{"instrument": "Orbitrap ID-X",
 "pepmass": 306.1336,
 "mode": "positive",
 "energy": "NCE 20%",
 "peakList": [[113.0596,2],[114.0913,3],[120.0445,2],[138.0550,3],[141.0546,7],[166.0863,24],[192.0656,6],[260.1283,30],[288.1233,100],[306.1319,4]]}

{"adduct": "[M+H]+", "neutral_mass": "305.1263", "precursor_ion": "C16H20NO5+", "fragments": "288.1233 C16H18NO4+; 260.1283 C15H18NO3+; 192.0656 C10H10NO3+; 166.0863 C9H12NO2+; 141.0546 C7H9O3+", "neutral_losses": "H2O (water) to 288.1233; CH2O2 (formic acid (or H2O + CO)) to 260.1283", "formula": "C16H19NO5", "rdbe": "8", "groups": "carboxylic acid; ester; amide; benzene ring", "smiles": "CCOC(=O)c1ccc(NC(=O)C2CCC(C(=O)O)C2)cc1"}
